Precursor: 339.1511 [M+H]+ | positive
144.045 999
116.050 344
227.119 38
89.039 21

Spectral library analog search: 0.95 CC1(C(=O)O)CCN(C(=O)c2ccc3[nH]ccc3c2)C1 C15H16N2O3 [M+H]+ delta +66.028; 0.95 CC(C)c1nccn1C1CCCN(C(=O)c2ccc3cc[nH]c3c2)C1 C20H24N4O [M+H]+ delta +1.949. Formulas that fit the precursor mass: C14H24ClF5O (+0.7 ppm), C13H24F5O2P (+1.2 ppm), C20H19FN2O2 (+2.3 ppm), C17H23ClF4 (+4.1 ppm); 53 CHNOPSFCl formulas within 10 ppm. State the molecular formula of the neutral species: C20H19FN2O2. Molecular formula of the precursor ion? C20H20FN2O2+. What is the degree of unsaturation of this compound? 12. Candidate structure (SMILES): O=C(c1cccc2cc[nH]c12)N1CCCC1COc1ccc(F)cc1. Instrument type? Bruker timsTOF Pro 2. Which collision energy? 40 eV. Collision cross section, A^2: 181.7.
